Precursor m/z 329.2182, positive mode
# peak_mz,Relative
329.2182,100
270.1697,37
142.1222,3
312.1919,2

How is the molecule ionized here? [M+H]+. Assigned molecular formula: C15H28N4O4. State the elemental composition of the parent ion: C15H29N4O4+. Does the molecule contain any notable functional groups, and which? carboxylic acid; amide; alcohol; guanidine. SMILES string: CCC(CC)C(NC(C)=O)C1C(N=C(N)N)CC(C(=O)O)C1O. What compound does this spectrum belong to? Peramivir. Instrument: Orbitrap ID-X. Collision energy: NCE 20.
